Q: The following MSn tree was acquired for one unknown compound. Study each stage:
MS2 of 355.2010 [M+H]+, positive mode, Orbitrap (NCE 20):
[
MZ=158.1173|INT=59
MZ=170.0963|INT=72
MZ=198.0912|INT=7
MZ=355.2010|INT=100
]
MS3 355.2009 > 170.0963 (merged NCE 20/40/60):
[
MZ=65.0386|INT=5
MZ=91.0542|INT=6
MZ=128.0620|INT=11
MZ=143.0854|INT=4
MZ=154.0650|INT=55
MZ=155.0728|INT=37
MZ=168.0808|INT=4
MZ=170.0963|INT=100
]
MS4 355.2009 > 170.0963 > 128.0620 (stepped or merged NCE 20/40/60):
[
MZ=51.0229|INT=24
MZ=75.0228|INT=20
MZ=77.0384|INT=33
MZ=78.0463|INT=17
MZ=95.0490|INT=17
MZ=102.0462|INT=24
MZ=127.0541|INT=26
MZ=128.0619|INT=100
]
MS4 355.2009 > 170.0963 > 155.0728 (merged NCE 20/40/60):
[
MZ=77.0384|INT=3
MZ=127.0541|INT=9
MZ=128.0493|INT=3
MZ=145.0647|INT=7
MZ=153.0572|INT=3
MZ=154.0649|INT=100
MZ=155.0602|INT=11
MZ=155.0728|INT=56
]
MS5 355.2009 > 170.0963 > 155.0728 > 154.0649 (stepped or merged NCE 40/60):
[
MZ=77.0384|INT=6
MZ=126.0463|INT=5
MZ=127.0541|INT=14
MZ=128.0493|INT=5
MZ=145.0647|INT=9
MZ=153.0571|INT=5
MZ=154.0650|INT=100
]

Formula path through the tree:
C21H27N2O3+ -(C9H15NO3)-> C12H12N+ -(C2H4N)-> C10H8+
C21H27N2O3+ -(C9H15NO3)-> C12H12N+ -(CH3)-> C11H9N+ -(H)-> C11H8N+
Q: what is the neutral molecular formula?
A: C21H26N2O3
Q: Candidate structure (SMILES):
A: CCOC(=O)C1CCN(C(=O)Cc2cccn2-c2ccc(C)cc2)CC1
Q: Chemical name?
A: ETHYL 1-{2-[1-(4-METHYLPHENYL)-1H-PYRROL-2-YL]ACETYL}PIPERIDINE-4-CARBOXYLATE
